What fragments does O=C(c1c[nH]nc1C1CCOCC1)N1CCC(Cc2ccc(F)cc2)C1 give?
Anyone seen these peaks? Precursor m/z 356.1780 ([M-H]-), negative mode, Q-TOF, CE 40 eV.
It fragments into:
133.0405/6, 147.0564/8, 159.0564/3, 161.0589/3, 202.0988/12, 216.1144/3, 326.1679/100, 338.1688/19, 356.1785/87
Collision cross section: 188.7
